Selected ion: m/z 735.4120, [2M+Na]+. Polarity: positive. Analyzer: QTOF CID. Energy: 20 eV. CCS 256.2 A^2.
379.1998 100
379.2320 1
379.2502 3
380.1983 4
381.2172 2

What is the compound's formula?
C21H28N2O3
